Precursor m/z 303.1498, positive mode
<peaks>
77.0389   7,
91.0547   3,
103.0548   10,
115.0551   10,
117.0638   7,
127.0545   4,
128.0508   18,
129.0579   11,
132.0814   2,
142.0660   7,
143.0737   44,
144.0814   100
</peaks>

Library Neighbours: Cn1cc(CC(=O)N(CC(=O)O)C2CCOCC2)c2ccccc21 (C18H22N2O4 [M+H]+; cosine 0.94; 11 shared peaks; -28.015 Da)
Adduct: [M+H]+
Formula: C20H18N2O
Smiles: Cc1cc(C(=O)N2CCc3ccccc3C2)c2ccccc2n1
Instrument: Bruker timsTOF Pro 2
Collision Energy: 60 eV
Ccs: 174.2
